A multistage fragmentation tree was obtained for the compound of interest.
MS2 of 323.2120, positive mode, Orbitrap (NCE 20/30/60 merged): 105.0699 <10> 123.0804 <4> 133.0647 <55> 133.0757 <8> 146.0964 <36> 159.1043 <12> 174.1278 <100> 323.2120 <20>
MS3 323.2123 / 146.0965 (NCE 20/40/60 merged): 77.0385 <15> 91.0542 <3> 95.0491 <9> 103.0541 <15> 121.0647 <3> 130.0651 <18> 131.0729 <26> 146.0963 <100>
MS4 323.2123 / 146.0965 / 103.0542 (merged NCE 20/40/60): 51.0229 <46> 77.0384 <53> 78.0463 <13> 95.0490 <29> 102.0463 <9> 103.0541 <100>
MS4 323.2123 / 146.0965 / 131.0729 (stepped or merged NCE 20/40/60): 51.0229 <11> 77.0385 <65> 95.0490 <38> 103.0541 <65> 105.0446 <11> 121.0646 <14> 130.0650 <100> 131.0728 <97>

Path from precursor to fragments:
C21H27N2O+, minus C11H15NO gives C10H12N+, minus C2H5N gives C8H7+
C21H27N2O+, minus C11H15NO gives C10H12N+, minus CH3 gives C9H9N+
ADDUCT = [M+H]+
FORMULA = C21H26N2O
SMILES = Cc1ccc(C(=O)NCCc2ccc3c(c2)CCCN3C)cc1C
